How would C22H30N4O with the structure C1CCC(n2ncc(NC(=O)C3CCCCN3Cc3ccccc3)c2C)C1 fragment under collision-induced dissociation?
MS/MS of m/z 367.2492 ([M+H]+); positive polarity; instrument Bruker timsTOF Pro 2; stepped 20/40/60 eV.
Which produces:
<productMz>84.081 91.055 174.129 256.181 367.250</productMz>
<intensity>5.4 85.1 100.0 3.9 67.3</intensity>
Ion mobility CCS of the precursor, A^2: 196.1
